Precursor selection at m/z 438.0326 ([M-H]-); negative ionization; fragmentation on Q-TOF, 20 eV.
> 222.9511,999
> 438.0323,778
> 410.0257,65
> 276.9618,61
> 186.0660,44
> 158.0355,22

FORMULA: C18H14BrN7O2
SMILES: O=C(CCn1cnc2ccc(Br)cc2c1=O)Nc1cccc(-n2cnnn2)c1
